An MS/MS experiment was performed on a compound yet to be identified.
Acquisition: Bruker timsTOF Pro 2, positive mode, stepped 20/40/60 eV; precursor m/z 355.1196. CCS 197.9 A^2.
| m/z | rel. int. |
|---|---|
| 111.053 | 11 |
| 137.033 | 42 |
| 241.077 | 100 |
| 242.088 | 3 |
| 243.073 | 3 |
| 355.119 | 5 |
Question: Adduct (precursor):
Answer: [M+Na]+
Question: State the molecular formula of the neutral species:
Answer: C16H20N4O2S
Question: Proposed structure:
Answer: CNC(=O)CNC(=O)Nc1nc(C)c(Cc2cccc(C)c2)s1
